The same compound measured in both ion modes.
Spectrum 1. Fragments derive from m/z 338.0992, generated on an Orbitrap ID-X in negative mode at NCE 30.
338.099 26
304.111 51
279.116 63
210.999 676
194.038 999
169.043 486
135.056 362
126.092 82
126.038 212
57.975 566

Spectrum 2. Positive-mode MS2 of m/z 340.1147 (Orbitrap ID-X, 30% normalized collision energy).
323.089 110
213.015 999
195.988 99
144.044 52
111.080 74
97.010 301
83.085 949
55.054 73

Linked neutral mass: 339.1065 from 338.0992 as [M-H]-; 339.1074 from 340.1147 as [M+H]+
{"formula": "C15H21N3O2S2", "fragments": "from the [M-H]- precursor, 210.999 C8H7N2OS2-, 169.043 C7H9N2OS-, 126.092 C7H12NO-, 126.038 C6H8NS-, 57.975 CNS-", "smiles": "Cc1sc(NC(=S)NC(=O)C2CCCCC2)c(C(N)=O)c1C"}
